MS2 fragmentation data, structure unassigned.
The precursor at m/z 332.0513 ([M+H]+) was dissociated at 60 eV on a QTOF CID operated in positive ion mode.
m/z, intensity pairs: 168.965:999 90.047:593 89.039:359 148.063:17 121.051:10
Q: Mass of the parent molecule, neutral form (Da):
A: 331.0433
Q: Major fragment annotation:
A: 168.965 C7H6Br+; 90.047 C7H6+; 89.039 C7H5+
Q: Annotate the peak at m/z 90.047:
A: C7H6+
Q: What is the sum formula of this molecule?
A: C14H14BrN5
Q: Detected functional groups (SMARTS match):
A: aniline nitrogen; benzene ring; imidazole; pyrimidine; aryl bromide
Q: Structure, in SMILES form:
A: CCn1cnc2c(NCc3ccccc3Br)ncnc21
